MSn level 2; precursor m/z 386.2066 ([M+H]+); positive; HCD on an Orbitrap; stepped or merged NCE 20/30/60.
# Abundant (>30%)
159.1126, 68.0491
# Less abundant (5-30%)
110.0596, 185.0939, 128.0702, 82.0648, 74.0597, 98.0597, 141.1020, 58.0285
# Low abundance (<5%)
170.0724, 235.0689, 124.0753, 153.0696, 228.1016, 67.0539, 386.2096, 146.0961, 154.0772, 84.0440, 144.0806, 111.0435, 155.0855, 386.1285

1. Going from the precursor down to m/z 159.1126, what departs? C14H13NO2
2. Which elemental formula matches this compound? C21H27N3O4
3. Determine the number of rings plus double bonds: 10
4. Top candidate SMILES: CNC(=O)CC1CN(C(=O)NCCc2ccc(OC)c3ccccc23)CC1O
